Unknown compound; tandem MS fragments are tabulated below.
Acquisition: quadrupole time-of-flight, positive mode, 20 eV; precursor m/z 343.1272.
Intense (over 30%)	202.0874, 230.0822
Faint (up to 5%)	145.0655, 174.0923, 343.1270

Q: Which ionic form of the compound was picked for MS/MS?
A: [M+H]+
Q: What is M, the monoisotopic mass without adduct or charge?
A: 342.1191
Q: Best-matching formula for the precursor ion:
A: C16H18F3N2O3+
Q: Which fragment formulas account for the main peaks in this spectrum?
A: 230.0822 C13H12NO3+
Q: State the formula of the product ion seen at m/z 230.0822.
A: C13H12NO3+
Q: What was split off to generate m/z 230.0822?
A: C3H6F3N
Q: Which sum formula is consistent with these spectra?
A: C16H17F3N2O3
Q: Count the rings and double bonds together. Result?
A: 8
Q: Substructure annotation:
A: amide, imide, benzene ring, trifluoromethyl
Q: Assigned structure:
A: CN(CC(F)(F)F)C(=O)CN1C(=O)c2ccccc2C(C)(C)C1=O
